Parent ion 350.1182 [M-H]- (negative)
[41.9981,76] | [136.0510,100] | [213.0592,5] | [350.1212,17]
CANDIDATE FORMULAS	C19H18ClN5 (+1.1 ppm), C16H19ClFN5O (-2.1 ppm), C17H17N7S (-3.2 ppm), C14H26NO5PS (-4.1 ppm); 42 CHNOPSFCl formulas within 5 ppm
FORMULA	C16H19ClFN5O
GROUPS	aniline nitrogen, urea, benzene ring, piperazine, pyrazole, aryl fluoride, aryl chloride
SMILES	Cc1cc(CNC(=O)N2CCN(c3ccc(F)cc3Cl)CC2)n[nH]1
INSTRUMENT	Orbitrap ID-X
COLLISION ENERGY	NCE 15
